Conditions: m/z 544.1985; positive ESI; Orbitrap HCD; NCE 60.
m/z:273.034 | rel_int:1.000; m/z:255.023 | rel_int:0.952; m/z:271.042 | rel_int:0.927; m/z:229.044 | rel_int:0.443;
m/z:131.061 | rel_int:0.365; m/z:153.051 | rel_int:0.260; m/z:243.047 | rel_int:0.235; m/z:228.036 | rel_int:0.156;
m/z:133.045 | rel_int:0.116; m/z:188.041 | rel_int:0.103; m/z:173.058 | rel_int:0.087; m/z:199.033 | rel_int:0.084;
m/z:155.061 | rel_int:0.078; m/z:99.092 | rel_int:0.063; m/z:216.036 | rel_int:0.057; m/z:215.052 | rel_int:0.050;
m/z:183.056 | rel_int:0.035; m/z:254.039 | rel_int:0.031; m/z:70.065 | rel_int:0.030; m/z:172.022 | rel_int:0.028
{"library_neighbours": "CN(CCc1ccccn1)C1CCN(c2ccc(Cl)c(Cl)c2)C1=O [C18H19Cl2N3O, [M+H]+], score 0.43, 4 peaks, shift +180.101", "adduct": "[M+H]+", "neutral_mass": "543.1916", "formula": "C27H28F3N5O2S", "fragments": "255.023 C13H7N2O2S+, 173.058 C9H8F3+, 155.061 C10H7N2+, 153.051 C9H7F2+, 133.045 C9H6F+, 131.061 C8H7N2+, 99.092 C5H11N2+", "class": "Benzenoids > Benzene and substituted derivatives > Trifluoromethylbenzenes", "smiles": "CC(Oc1cc(-n2cnc3ccc(CN4CCN(C)CC4)cc32)sc1C(N)=O)c1ccccc1C(F)(F)F"}
